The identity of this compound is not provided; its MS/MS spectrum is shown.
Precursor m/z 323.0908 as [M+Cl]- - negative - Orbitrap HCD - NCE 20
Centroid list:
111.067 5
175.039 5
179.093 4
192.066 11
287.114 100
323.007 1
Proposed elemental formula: C14H16N4O3
Predicted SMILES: CC(NC(=O)C1Oc2ccccc2OC1C)c1ncn[nH]1
